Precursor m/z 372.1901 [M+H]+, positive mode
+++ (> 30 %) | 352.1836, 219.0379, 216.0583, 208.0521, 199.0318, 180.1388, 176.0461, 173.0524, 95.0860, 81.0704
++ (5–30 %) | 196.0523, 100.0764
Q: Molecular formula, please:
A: C18H24F3N3O2
Q: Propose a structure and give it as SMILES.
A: COc1ccc(NC(=O)N2CCCC2C2CCCCC2)c(C(F)(F)F)n1
Q: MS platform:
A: Bruker timsTOF Pro 2
Q: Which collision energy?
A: 40 eV
Q: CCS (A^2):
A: 184.8
